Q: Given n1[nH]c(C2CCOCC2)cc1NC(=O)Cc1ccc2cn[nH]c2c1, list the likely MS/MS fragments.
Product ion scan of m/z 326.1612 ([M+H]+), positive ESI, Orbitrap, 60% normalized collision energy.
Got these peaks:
"84.056","0.02"; "95.049","0.02"; "96.056","0.06"; "96.081","0.04"; "103.054","0.03"; "110.071","0.03"; "131.060","1.00"; "133.076","0.03"; "138.103","0.06"; "150.103","0.09"; "159.055","0.03"; "168.113","0.05"
